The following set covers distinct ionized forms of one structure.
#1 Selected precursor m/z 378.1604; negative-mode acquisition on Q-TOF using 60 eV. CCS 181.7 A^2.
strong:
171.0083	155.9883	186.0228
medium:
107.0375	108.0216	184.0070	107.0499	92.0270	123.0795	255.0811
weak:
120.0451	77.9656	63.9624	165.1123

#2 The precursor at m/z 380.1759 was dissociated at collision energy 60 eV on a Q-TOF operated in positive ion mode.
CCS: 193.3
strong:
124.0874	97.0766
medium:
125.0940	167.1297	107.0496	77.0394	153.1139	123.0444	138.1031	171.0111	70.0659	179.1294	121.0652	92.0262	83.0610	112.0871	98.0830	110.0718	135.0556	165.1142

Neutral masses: 379.1677 from 378.1604 as [M-H]-; 379.1686 from 380.1759 as [M+H]+.
- Molecular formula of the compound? C17H25N5O3S
- Annotate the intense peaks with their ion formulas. from the [M+H]+ precursor, 167.1297 C8H15N4+; 124.0874 C6H10N3+; 107.0496 C7H7O+; 97.0766 C5H9N2+; 77.0394 C6H5+
- Candidate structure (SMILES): COc1ccc(S(=O)(=O)N2CCN(Cc3n[nH]c(C(C)C)n3)CC2)cc1
- Name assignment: 1-(4-methoxybenzenesulfonyl)-4-{[5-(propan-2-yl)-1H-1,2,4-triazol-3-yl]methyl}piperazine
